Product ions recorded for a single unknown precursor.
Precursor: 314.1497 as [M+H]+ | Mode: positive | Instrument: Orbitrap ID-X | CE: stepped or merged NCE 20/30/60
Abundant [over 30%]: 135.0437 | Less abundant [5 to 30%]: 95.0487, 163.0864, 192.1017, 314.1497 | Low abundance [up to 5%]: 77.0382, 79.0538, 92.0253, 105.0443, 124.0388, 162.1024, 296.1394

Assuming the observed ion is [M+H]+, M is 314.1497 - 1.0073 = 313.1424 Da.
Even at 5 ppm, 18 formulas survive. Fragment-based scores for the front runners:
C17H19N3O3 -0.7 ppm, 100%
C11H20N7O2P +2.6 ppm, 99%
C10H16FN9O2 +4.2 ppm, 99%
C17H19N3O3 explains the most fragment signal, so it is taken as the formula (-0.7 ppm, 10 rings plus double bonds).
The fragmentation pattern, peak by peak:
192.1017 C11H14NO2+, loss of C6H6N2O
163.0864 C9H11N2O+, loss of C8H9NO2
162.1024 C9H12N3+, loss of C8H8O3
135.0437 C8H7O2+, loss of C9H13N3O; methylenedioxybenzyl or methoxybenzoyl
95.0487 C6H7O+, loss of C11H13N3O2
Here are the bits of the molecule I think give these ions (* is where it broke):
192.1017 *CCCNC(=O)c1ccccc1OC
163.0864 *CCCNC(=O)c1ccccn1
135.0437 *C(=O)c1ccccc1OC
95.0487 *Oc1ccccc1*
The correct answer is N-[3-(o-anisoylamino)propyl]picolinamide, C17H19N3O3, SMILES COc1ccccc1C(=O)NCCCNC(=O)c1ccccn1.
